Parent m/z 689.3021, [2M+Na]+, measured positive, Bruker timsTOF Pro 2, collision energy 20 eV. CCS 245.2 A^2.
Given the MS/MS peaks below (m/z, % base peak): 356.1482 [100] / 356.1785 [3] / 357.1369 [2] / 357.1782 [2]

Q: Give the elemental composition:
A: C18H23NO5
